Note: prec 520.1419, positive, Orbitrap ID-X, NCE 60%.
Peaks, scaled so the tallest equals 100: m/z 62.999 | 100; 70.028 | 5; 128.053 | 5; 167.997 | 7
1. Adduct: [M+H]+
2. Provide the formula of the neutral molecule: C23H32Cl2NO6P
3. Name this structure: Estramustine phosphate
4. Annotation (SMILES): c12cc(OC(=O)N(CCCl)CCCl)ccc1C1CCC3(C)C(OP(=O)(O)O)CCC3C1CC2
